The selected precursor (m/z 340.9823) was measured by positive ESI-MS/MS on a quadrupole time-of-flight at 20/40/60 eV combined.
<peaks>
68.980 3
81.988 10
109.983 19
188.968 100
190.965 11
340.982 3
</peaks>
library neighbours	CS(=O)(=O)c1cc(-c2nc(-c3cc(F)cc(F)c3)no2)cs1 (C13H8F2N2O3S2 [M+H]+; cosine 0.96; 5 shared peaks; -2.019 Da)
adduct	[M+H]+
formula	C13H9ClN2O3S2
fragments	81.988 C4H2S+
smiles	CS(=O)(=O)c1cc(-c2nc(-c3cccc(Cl)c3)no2)cs1
